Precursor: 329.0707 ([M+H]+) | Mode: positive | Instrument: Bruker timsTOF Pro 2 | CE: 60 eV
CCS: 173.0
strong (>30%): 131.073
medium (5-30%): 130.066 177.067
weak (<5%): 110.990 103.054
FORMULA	C15H12N4O3S
SMILES	c12cc([N+](=O)[O-])ccc1CCN2Cc1nnc(-c2cccs2)o1
